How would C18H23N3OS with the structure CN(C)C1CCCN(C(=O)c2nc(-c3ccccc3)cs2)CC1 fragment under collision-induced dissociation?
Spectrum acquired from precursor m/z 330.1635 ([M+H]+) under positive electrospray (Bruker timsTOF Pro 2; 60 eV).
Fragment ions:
strong (>30%): 133.0110 160.0217 188.0167
medium (5-30%): 89.0391 116.0499 159.0142
weak (<5%): 79.0549 102.0468 162.0377
CCS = 173.9
